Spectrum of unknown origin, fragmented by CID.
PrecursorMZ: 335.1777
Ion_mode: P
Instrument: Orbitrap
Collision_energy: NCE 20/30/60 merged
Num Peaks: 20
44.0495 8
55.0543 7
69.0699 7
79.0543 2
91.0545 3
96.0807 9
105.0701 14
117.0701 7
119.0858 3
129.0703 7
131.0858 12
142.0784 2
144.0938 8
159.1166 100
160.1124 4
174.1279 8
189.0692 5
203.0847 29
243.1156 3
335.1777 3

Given [M+H]+, one obtains M = 335.1777 - 1.0073 = 334.1704 Da.
Accurate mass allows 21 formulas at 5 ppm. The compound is C18H26N2O2S (-3.2 ppm, 7 rings plus double bonds).
Which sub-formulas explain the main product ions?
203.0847 C8H15N2O2S+, loss of C10H12
159.1166 C12H15+, loss of C6H12N2O2S
131.0858 C10H11+, loss of C8H16N2O2S
105.0701 C8H9+, loss of C10H18N2O2S
96.0807 C6H10N+, loss of C12H17NO2S
Cleaved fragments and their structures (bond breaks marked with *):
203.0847 *C(C)N(*)S(=O)(=O)CC(C)(C)CC#N
159.1166 *CC(CC(*)C)c1ccccc1C
131.0858 *CC(C*)c1ccccc1C
105.0701 *C(*)c1ccccc1C
With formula C18H26N2O2S, the structure that explains the spectrum is Cc1ccccc1C1CC(C)N(S(=O)(=O)CC(C)(C)CC#N)C1.
